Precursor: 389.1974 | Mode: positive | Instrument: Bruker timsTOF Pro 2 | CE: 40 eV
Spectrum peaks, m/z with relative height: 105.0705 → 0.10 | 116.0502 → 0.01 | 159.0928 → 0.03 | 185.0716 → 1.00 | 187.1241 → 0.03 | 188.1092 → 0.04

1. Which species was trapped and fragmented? [M+H]+
2. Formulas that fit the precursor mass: C23H24N4O2 (+0.5 ppm), C15H25F5N4O2 (+0.9 ppm), C15H31F2N2O5P (-9.6 ppm); 87 CHNOPSFCl formulas within 10 ppm
3. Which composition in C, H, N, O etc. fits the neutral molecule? C23H24N4O2
4. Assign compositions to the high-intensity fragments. 188.1092 C12H14NO+, 185.0716 C11H9N2O+, 159.0928 C10H11N2+, 105.0705 C8H9+
5. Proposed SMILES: Cc1nn(-c2ccccc2)cc1C(=O)NCc1ccccc1CN1CCCC1=O
